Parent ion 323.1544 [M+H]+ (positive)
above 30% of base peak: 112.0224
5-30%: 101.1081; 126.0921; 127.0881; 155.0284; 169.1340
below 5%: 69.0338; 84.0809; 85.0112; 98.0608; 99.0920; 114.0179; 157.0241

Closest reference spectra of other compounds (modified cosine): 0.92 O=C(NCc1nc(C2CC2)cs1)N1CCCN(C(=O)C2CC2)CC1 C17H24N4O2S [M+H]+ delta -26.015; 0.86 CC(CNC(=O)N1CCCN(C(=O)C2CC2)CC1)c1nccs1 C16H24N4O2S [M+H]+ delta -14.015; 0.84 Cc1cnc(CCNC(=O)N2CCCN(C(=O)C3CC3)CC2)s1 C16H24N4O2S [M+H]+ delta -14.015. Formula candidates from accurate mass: C15H22N4O2S (+2.4 ppm), C14H24ClFN2O3 (+3.6 ppm), C7H18F4N8O2 (-5.5 ppm); 39 CHNOPSFCl formulas within 10 ppm. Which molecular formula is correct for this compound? C15H22N4O2S. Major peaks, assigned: 155.0284 C6H7N2OS+, 127.0881 C6H11N2O+, 126.0921 C7H12NO+, 112.0224 C5H6NS+, 101.1081 C5H13N2+. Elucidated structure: Cc1cnc(CNC(=O)N2CCCN(C(=O)C3CC3)CC2)s1. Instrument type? Bruker timsTOF Pro 2. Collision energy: 40 eV. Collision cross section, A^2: 168.3.
